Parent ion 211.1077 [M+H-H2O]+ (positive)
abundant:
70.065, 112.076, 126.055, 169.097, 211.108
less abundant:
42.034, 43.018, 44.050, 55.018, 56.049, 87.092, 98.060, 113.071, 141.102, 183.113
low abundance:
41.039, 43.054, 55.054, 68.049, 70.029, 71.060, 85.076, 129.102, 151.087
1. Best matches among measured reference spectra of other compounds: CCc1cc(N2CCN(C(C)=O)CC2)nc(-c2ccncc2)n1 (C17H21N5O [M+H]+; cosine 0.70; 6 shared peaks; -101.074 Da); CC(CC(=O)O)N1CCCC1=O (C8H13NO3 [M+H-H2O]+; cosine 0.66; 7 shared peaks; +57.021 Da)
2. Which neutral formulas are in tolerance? C10H16N2O4 (-0.1 ppm), C8H18F2N2OS (+0.9 ppm), C5H17ClN6O2 (+3.7 ppm)
3. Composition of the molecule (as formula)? C10H16N2O4
4. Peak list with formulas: 169.097 C8H13N2O2+, 126.055 C6H8NO2+, 112.076 C6H10NO+, 98.060 C5H8NO+, 70.065 C4H8N+, 55.018 C3H3O+, 44.050 C2H6N+, 43.018 C2H3O+
5. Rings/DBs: 4
6. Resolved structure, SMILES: CC(=O)N1CCN(C(=O)CCC(=O)O)CC1
7. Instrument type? Orbitrap ID-X, MSn scans merged into one pseudo-MS2
8. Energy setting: stepped or merged NCE 20/30/40/60
